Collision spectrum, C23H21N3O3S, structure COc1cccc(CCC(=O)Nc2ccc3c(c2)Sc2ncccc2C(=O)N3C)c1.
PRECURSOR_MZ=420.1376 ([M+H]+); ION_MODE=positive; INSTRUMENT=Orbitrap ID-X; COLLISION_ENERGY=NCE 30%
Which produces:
> 30 %: 258.0694 [C13H12N3OS+] / 225.0893. 5–30 %: 135.0798 [C9H11O+] / 420.1385 [C23H22N3O3S+] / 121.0641 [C8H9O+]. ≤ 5 %: 163.0749 [C10H11O2+].
